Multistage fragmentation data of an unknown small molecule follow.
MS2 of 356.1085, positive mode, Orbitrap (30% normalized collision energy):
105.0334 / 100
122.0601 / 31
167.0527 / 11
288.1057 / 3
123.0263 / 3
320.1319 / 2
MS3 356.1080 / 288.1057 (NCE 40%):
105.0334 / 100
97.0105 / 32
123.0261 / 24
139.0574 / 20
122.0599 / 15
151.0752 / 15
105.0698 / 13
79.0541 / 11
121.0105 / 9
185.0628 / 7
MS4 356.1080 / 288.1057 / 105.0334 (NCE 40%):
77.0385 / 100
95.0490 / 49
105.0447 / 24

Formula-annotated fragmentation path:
C17H23ClNO3S+, minus CH5ClO gives C16H18NO2S+, minus C9H13NOS gives C7H5O+
Note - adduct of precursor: [M+H]+
Composition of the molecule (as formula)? C17H22ClNO3S
SMILES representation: COC(=O)CCCCC1SCC(NC(=O)c2ccccc2)C1Cl
Assigned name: methyl 5-(4-benzamido-3-chlorothiolan-2-yl)pentanoate
